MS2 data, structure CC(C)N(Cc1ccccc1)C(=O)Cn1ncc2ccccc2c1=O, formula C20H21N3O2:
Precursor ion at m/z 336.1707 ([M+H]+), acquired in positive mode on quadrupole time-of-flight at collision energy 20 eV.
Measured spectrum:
s, 30-100%: 187.0513 159.0565. m, 5-30%: 91.0550 150.1288. w, 0-5%: 336.1704.
Ion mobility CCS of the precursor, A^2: 178.6
